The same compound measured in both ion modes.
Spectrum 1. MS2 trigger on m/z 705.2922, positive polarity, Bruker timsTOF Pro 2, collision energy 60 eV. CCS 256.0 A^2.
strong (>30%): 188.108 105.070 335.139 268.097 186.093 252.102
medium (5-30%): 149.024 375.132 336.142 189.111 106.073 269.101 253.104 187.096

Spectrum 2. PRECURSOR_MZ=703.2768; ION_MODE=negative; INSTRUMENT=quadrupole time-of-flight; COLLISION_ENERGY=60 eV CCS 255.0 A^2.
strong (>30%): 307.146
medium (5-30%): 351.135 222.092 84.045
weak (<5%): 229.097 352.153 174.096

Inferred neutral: 352.1425 from 705.2922 as [2M+H]+; 352.1420 from 703.2768 as [2M-H]-
{"formula": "C20H20N2O4", "fragments": "from the [2M-H]- precursor, 351.135 C20H19N2O4-, 307.146 C19H19N2O2-, 222.092 C15H12NO-, 84.045 C4H6NO-", "smiles": "O=C(O)c1cccc(C(=O)NCc2cccc(CN3CCCC3=O)c2)c1"}
